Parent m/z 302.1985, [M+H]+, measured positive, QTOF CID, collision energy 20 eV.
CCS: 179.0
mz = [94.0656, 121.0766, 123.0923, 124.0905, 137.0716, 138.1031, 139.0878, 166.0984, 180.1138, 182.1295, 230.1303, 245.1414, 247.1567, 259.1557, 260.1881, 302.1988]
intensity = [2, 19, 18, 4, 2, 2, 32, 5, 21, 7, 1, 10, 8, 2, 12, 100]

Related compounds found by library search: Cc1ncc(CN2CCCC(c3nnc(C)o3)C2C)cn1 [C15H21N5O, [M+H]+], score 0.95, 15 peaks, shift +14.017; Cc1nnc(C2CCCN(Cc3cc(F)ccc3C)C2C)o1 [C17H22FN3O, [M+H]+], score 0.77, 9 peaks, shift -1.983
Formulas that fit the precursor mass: C13H24FN5O2 (-0.6 ppm), C16H23N5O (+3.2 ppm), C15H27NO5 (+7.6 ppm), C13H27N5OS (-8.0 ppm); 10 CHNOPSFCl formulas within 10 ppm
Formula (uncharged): C16H23N5O
Which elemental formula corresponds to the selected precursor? C16H24N5O+
Q: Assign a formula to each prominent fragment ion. 180.1138 C9H14N3O+, 139.0878 C7H11N2O+, 121.0766 C7H9N2+
Output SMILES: CCc1ncc(CN2CCCC(c3nnc(C)o3)C2C)cn1
